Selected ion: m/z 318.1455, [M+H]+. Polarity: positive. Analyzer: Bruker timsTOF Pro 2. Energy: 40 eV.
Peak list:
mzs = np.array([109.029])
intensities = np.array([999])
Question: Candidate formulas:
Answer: C10H25Cl2N5O2 (-1.0 ppm), C16H19N3O4 (+2.1 ppm), C10H20N7O3P (+5.4 ppm); 41 CHNOPSFCl formulas within 10 ppm
Question: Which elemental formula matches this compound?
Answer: C16H19N3O4
Question: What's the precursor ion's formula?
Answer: C16H20N3O4+
Question: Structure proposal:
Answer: Cc1occc1C(=O)N1CCOC(C)C1c1nc(C2CC2)no1
